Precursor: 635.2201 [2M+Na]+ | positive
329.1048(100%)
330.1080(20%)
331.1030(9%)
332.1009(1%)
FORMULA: C14H18N4O2S
INSTRUMENT: Bruker timsTOF Pro 2
COLLISION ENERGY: 40 eV
CCS: 240.4
